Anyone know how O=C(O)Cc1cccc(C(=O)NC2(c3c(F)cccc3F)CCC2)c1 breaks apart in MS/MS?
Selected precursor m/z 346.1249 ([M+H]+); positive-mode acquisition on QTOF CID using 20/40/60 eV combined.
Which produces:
ProductMz	I [%]	assignment
127.0360	100	C7H5F2+
180.0664	83	C9H10NO3+
167.0673	50	C10H9F2+
134.0606	45
91.0548	20	C7H7+
163.0403	8	C9H7O3+
139.0358	5	C8H5F2+
106.0656	3	C7H8N+
